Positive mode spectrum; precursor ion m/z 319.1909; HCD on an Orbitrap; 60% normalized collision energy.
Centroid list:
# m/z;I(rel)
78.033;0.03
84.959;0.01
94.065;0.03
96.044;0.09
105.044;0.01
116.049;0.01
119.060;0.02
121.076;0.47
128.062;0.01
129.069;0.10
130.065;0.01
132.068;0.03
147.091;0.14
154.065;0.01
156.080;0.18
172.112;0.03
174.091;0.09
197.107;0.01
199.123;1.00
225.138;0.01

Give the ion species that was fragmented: [M+H]+
So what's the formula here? C20H22N4
Anyone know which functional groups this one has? aniline nitrogen; benzene ring; pyridine; piperazine
Which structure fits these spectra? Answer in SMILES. Cc1ccc2cc(C)c(N3CCN(c4ccccn4)CC3)nc2c1
